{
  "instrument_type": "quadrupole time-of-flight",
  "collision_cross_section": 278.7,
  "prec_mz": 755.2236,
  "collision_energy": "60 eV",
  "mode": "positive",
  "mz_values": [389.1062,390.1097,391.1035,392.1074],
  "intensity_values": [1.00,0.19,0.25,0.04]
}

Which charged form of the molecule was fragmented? [2M+Na]+. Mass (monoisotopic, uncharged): 366.1169. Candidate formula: C18H23ClN2O2S. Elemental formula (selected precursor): C36H46Cl2N4NaO4S2+.
